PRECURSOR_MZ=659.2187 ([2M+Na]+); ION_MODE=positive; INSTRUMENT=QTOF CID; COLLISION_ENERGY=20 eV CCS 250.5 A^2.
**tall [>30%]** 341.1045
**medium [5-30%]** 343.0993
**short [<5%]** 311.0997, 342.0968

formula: C15H18N4O2S
fragments: 341.1045 C15H18N4NaO2S+
